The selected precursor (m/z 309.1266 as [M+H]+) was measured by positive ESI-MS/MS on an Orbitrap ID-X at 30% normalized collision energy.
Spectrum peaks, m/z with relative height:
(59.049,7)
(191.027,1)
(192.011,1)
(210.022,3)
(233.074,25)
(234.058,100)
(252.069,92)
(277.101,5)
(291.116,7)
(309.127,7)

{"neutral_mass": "308.1195", "precursor_ion": "C15H21N2O3S+", "formula": "C15H20N2O3S", "rdbe": "7", "name": "N-(2-METHOXYETHYL)-2-METHYL-4-OXO-5-PROPYL-4H,5H-THIENO[3,2-C]PYRIDINE-3-CARBOXAMIDE", "smiles": "CCCn1ccc2sc(C)c(C(=O)NCCOC)c2c1=O"}
